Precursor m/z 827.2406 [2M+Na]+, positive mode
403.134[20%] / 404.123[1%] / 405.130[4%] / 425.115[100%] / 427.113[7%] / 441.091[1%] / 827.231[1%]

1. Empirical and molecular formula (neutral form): C20H22N2O5S
2. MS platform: Bruker timsTOF Pro 2
3. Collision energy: 20 eV
4. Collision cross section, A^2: 287.2
